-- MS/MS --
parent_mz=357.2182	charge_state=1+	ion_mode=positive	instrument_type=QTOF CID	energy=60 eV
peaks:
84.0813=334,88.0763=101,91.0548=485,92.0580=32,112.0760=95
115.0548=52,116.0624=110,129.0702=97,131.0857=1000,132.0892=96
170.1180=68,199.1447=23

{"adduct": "[M+H]+", "formula": "C21H28N2O3", "smiles": "C1COCCN1C(=O)C1CCCN(C(=O)C2CCCc3ccccc32)C1"}
